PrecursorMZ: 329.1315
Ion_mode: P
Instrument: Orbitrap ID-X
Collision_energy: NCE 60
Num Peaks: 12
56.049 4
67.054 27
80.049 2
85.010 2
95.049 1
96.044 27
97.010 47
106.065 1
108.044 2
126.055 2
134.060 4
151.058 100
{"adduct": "[M+H]+", "formula": "C18H20N2O2S", "smiles": "O=C(N1CC(Oc2cccnc2)C1)C1(c2cccs2)CCCC1"}
